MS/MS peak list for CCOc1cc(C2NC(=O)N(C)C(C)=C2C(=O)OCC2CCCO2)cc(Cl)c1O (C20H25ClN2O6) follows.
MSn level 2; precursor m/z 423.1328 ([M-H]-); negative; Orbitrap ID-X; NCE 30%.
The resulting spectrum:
[380.1258, 100](C19H23ClNO5-)  [351.0866, 35]  [352.0944, 7](C17H19ClNO5-)  [240.0666, 2](C14H10NO3-)
